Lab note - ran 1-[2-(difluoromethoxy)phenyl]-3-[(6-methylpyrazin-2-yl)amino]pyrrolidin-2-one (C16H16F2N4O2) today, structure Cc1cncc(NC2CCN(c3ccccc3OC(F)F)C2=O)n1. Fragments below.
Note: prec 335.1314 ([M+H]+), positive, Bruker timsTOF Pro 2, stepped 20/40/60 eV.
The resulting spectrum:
77.0398|5%; 93.0459|9%; 95.0614|4%; 96.0692|4%; 120.0454|4%; 124.0567|10%; 132.0454|7%; 136.0878|26%; 148.0876|25%; 152.0511|28%; 158.0608|4%; 172.0577|5%; 176.0827|6%; 267.1242|7%; 295.1200|5%; 335.1325|100%
Collision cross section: 171.2
